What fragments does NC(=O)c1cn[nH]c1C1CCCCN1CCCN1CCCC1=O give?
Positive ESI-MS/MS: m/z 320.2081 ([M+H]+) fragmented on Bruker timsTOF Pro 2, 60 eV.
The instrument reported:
126.092  315 = C7H12NO+ / 98.060  999 = C5H8NO+ / 70.065  238 = C4H8N+ / 69.033  74 = C4H5O+ / 68.050  39 = C4H6N+.
Ion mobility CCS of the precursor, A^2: 172.4
